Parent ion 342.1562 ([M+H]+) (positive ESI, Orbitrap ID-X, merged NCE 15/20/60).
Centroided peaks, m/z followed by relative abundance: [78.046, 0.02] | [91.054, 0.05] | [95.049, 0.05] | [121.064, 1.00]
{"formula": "C17H19N5O3", "groups": "amide; methoxy; benzene ring", "smiles": "COc1ccc(Cn2nnc(C(=O)NCc3cc(C)on3)c2C)cc1"}
